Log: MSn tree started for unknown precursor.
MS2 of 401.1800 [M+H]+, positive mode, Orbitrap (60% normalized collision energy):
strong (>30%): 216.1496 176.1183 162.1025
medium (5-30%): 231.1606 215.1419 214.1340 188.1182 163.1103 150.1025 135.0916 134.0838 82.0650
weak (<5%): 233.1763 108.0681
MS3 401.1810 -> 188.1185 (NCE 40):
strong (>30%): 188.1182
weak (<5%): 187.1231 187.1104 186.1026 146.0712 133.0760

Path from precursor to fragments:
C21H26FN4OS+ -(C10H12FNOS)-> C11H14N3+
Q: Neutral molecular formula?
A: C21H25FN4OS
Q: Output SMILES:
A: c1(N2CCC(NC(=O)CSc3ccc(F)cc3)CC2)cc2c(nn1)CCCC2
